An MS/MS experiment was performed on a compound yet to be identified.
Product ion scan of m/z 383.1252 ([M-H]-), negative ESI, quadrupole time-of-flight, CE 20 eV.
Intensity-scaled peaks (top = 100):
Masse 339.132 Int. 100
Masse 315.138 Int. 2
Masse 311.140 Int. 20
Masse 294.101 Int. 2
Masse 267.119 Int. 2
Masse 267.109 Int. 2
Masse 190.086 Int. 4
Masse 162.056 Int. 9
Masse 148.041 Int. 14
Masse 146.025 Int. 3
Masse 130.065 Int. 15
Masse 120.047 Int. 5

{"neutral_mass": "384.1321", "precursor_ion": "C20H19N2O6-", "fragments": "311.140 C18H19N2O3-; 162.056 C9H8NO2-; 148.041 C8H6NO2-; 120.047 C7H6NO-", "formula": "C20H20N2O6", "rdbe": "12", "groups": "carboxylic acid; amide; lactam; methoxy; benzene ring", "smiles": "CC1Oc2ccccc2N(CC(=O)NCc2ccc(OC)c(C(=O)O)c2)C1=O", "name": "2-methoxy-5-{[2-(2-methyl-3-oxo-3,4-dihydro-2H-1,4-benzoxazin-4-yl)acetamido]methyl}benzoic acid"}
